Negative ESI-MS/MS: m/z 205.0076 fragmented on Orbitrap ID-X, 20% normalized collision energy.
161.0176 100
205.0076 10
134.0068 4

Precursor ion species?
[M-H]-
Molecular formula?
C9H6N2O2S
Identify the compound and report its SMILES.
O=C(O)c1ccc(-c2cscn2)nc1
